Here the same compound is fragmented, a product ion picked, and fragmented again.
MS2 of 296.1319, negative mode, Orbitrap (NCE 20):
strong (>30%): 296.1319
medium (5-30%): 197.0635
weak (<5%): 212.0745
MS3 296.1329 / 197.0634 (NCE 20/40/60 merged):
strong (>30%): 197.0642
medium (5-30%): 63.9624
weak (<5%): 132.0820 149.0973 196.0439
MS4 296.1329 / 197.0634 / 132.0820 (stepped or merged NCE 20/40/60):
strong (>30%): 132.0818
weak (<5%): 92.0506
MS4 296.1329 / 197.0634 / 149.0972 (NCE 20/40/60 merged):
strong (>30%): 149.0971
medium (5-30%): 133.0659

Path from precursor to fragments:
C15H22NO3S-, minus C5H9NO gives C10H13O2S-, minus OS gives C10H13O-
Selected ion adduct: [M-H]-
What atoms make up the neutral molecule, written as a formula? C15H23NO3S
Please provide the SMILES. CC(C)(C)c1ccc(S(=O)(=O)NCC2(O)CCC2)cc1
